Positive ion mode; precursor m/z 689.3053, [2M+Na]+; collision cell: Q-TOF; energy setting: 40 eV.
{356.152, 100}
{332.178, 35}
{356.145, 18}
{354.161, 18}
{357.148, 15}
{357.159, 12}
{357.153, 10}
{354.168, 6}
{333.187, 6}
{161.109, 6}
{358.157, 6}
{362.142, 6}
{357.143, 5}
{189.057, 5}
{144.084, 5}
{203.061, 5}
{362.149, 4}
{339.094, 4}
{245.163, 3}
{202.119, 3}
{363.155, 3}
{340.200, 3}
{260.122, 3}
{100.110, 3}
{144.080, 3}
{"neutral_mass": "333.1590", "formula": "C19H19N5O", "groups": "benzene ring; piperidine; pyrimidine", "smiles": "Cc1cc(N2CCCC3(C=Cc4ccccc4O3)C2)n2ncnc2n1"}
